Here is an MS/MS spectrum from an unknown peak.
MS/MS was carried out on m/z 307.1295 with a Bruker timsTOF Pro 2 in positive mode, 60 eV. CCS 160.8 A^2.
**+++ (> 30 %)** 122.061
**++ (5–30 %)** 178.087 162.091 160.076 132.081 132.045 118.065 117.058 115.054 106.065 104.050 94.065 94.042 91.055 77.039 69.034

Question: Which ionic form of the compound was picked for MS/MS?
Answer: [M+H]+
Question: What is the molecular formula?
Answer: C15H18N2O5
Question: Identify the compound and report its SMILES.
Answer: CN(CC(=O)O)C(=O)COc1ccc(N2CCCC2=O)cc1
